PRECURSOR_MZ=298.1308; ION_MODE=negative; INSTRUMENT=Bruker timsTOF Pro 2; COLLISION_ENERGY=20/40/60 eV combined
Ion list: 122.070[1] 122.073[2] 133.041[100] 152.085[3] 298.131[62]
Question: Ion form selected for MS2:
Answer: [M-H]-
Question: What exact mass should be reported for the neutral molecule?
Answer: 299.1382
Question: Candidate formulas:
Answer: C11H22FNO7 (+0.2 ppm), C15H17N5O2 (-0.5 ppm), C10H23FN3O4P (-9.8 ppm); 24 CHNOPSFCl formulas within 10 ppm
Question: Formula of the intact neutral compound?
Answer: C15H17N5O2
Question: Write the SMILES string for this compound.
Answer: Cc1nnc(C2OCCC2CNc2nc3ccccc3o2)[nH]1
